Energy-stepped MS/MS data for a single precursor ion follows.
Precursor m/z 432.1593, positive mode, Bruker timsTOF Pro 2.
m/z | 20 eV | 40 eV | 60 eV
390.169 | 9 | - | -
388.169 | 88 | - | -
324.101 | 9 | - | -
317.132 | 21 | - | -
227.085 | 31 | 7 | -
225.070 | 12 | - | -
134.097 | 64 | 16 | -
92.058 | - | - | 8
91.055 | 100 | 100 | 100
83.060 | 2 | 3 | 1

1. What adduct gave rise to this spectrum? [M+H]+
2. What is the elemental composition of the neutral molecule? C21H25N3O5S
3. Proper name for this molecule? benzyl N-{1-[4-(benzenesulfonyl)piperazin-1-yl]-1-oxopropan-2-yl}carbamate
4. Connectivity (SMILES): CC(NC(=O)OCc1ccccc1)C(=O)N1CCN(S(=O)(=O)c2ccccc2)CC1
